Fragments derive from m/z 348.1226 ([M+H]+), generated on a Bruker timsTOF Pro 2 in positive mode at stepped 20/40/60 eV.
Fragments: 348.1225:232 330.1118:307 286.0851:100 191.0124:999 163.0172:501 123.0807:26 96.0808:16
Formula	C16H17F4NO3
Name	2-{1-[3-fluoro-5-(trifluoromethyl)benzoyl]azepan-4-yl}acetic acid
Smiles	O=C(O)CC1CCCN(C(=O)c2cc(F)cc(C(F)(F)F)c2)CC1
